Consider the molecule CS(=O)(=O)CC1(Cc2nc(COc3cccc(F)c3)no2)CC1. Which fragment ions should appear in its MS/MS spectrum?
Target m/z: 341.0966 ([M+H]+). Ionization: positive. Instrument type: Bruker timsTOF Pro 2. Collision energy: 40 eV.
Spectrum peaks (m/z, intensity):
67.0548 / 11 (C5H7+)
81.0011 / 9 (CH5O2S+)
95.0298 / 17 (C6H4F+)
96.0811 / 12
97.0451 / 5 (C6H6F+)
119.0607 / 9 (C7H7N2+)
122.0403 / 20
125.0403 / 10 (C7H6FO+)
126.0358 / 10
138.0354 / 23
139.0671 / 13
140.0509 / 13
147.0536 / 7 (C8H7N2O+)
150.0353 / 100
152.0504 / 8
165.0464 / 6 (C8H6FN2O+)
167.0619 / 60 (C8H8FN2O+)
168.0459 / 5
193.0410 / 10 (C9H6FN2O2+)
233.0725 / 25 (C12H10FN2O2+)
